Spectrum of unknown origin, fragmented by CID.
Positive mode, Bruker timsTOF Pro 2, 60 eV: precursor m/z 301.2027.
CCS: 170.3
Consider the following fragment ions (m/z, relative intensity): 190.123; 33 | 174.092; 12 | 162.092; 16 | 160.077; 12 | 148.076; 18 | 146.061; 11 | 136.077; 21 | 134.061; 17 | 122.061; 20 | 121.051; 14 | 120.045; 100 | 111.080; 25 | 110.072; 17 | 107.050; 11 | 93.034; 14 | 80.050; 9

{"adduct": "[M+H]+", "neutral_mass": "300.1950", "fragments": "190.123 C12H16NO+, 162.092 C10H12NO+, 148.076 C9H10NO+, 136.077 C8H10NO+, 134.061 C8H8NO+, 122.061 C7H8NO+, 120.045 C7H6NO+, 110.072 C5H8N3+", "formula": "C17H24N4O", "rdbe": "8", "groups": "aniline nitrogen; benzene ring; piperidine", "smiles": "c1cccc(N2CCCC(C)C2)c1OCc1nnc(C)n1C"}
